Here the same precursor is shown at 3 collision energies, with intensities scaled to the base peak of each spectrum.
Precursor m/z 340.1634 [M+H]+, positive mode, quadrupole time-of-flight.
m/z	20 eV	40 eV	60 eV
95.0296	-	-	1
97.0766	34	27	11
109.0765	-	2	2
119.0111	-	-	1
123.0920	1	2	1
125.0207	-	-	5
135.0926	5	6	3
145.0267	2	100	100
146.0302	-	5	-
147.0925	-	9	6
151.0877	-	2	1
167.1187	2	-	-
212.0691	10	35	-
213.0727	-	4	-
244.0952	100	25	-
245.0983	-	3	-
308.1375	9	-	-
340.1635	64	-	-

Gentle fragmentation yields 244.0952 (C12H13F3NO+) as the main ion, while stronger fragmentation makes 145.0267 (C7H4F3+) the main ion.
- Formula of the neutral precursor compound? C17H20F3N3O
- Which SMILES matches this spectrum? COC1CC(c2nc(C)c(C)[nH]2)N(Cc2cc(F)c(F)cc2F)C1
- Compound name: 2-[(2S,4R)-4-methoxy-1-[(2,4,5-trifluorophenyl)methyl]pyrrolidin-2-yl]-4,5-dimethyl-1H-imidazole
